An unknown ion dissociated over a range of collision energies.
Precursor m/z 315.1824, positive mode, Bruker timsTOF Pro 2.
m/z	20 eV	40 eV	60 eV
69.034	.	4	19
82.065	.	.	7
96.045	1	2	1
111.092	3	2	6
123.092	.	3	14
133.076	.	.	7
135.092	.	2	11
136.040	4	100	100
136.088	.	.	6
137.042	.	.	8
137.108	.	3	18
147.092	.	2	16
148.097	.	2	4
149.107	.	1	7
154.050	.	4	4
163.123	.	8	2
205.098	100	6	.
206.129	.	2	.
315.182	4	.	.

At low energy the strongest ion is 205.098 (C11H13N2O2+), but at high energy 136.040 (C7H6NO2+) outgrows it.
Question: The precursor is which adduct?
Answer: [M+H]+
Question: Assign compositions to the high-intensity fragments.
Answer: 205.098 C11H13N2O2+; 147.092 C9H11N2+; 137.108 C8H13N2+; 136.040 C7H6NO2+; 135.092 C8H11N2+; 123.092 C7H11N2+; 69.034 C4H5O+
Question: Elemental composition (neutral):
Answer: C17H22N4O2
Question: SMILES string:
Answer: Cc1nn(C)c(C)c1C1CCCN1C(=O)c1cc(C2CC2)on1
Question: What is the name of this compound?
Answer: 5-cyclopropyl-3-[2-(1,3,5-trimethyl-1H-pyrazol-4-yl)pyrrolidine-1-carbonyl]-1,2-oxazole
